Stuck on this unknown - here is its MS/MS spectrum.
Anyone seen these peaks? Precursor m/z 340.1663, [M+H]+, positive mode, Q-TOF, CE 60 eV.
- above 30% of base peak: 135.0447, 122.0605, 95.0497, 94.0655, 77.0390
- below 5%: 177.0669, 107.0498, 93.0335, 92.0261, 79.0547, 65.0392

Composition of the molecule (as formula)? C19H21N3O3
Give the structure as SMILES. n1nc(CNc2ccccc2OC(C)C)oc1-c1ccccc1OC
Identify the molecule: N-{[5-(2-methoxyphenyl)-1,3,4-oxadiazol-2-yl]methyl}-2-(propan-2-yloxy)aniline
